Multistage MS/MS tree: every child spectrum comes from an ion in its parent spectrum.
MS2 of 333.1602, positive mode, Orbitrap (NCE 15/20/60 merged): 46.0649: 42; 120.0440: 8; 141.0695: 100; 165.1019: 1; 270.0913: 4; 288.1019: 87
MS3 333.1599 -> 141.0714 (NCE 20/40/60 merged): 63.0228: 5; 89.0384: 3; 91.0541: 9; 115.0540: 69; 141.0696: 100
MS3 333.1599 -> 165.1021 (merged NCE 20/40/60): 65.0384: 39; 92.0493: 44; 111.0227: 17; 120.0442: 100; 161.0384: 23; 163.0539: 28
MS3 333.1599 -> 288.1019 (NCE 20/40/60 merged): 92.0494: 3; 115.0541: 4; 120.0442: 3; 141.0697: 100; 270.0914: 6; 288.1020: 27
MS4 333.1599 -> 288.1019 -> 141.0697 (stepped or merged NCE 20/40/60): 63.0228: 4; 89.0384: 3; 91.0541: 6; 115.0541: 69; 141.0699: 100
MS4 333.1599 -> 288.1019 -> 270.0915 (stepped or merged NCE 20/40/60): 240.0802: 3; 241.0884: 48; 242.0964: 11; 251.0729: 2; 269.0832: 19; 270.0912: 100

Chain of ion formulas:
C21H21N2O2+ -(C12H8O)-> C9H13N2O+
C21H21N2O2+ -(C2H7N)-> C19H14NO2+ -(C8H5NO2)-> C11H9+
C21H21N2O2+ -(C2H7N)-> C19H14NO2+ -(H2O)-> C19H12NO+
1. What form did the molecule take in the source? [M+H]+
2. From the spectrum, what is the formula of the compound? C21H20N2O2
3. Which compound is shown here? N,N-dimethyl-2-[(1-naphthylacetyl)amino]benzamide
4. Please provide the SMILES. CN(C)C(=O)c1ccccc1NC(=O)Cc1cccc2ccccc12
